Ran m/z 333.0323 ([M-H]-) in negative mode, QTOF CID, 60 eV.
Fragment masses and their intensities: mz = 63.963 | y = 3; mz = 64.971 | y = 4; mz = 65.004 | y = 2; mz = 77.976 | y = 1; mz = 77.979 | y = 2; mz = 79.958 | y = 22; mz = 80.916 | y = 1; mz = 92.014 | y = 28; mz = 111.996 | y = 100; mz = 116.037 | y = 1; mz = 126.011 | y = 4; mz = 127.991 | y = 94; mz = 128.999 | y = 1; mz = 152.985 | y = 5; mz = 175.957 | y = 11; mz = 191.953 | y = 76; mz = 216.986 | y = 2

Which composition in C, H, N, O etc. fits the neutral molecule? C12H15ClN2O5S. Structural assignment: CC1(C)CN(S(=O)(=O)c2cncc(Cl)c2)C(C(=O)O)CO1. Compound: 4-[(5-chloropyridin-3-yl)sulfonyl]-6,6-dimethylmorpholine-3-carboxylic acid.
